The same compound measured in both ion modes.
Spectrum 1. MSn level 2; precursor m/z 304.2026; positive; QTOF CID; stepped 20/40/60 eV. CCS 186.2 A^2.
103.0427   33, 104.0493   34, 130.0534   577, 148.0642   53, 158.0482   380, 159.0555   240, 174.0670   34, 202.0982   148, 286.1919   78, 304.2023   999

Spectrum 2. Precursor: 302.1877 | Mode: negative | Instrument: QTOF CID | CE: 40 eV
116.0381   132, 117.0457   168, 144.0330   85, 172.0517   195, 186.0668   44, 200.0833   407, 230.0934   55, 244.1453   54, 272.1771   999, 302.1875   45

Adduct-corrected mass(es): 303.1953 from 304.2026 as [M+H]+; 303.1950 from 302.1877 as [M-H]-.
- what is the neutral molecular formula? C17H25N3O2
- What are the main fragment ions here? from the [M-H]- precursor, 272.1771 C16H22N3O-, 200.0833 C11H10N3O-, 172.0517 C9H6N3O-, 117.0457 C7H5N2-, 116.0381 C7H4N2-
- Annotated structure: CCC(CC)CN(CC)C(=O)c1ccc2[nH]c(CO)nc2c1
